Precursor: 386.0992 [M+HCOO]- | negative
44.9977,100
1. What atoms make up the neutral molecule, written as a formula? C15H17F2N3O2S
2. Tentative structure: CN(CC1(C)COC1)C(=O)Nc1cccc2nc(C(F)F)sc12
3. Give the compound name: 1-[2-(difluoromethyl)-1,3-benzothiazol-7-yl]-3-methyl-3-[(3-methyloxetan-3-yl)methyl]urea
4. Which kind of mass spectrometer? Orbitrap ID-X
5. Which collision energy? NCE 20
